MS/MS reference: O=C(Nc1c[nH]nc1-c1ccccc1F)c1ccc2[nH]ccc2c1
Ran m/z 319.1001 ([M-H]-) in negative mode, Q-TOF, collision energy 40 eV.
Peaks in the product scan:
dominant: m/z 116.051 [C8H6N-]
intermediate: m/z 115.043; 141.046 [C9H5N2-]; 176.063 [C9H7FN3-]; 184.052 [C10H6N3O-]; 299.094 [C18H11N4O-]
minor: m/z 202.043 [C10H5FN3O-]; 270.081
